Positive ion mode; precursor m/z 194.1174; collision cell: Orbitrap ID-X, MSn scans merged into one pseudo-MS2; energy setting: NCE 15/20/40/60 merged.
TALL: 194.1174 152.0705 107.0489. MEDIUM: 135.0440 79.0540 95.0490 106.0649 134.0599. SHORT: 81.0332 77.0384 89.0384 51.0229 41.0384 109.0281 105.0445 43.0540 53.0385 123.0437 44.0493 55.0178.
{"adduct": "[M+H-H2O]+", "neutral_mass": "211.1208", "candidate_formulas": "C9H19F2NS (+0.3 ppm), C11H17NO3 (-0.7 ppm), C6H18ClN5O (+3.3 ppm); 4 CHNOPSFCl formulas within 5 ppm", "formula": "C11H17NO3", "diagnostic_ions": "77.0384 = phenyl", "name": "Isoproterenol", "smiles": "CC(C)NCC(O)c1ccc(O)c(O)c1"}
